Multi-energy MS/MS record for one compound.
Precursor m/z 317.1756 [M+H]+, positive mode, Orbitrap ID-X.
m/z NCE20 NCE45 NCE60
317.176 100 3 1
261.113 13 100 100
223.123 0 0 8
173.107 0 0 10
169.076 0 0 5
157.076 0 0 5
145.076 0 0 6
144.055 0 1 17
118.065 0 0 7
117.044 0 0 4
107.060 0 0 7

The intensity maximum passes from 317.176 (C20H21N4+) at low energy to 261.113 (C16H13N4+) at high energy.
fragments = 261.113 C16H13N4+
formula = C20H20N4
smiles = CCCCn1c(-c2cccc(C)c2)nc2nc3ccccc3nc21
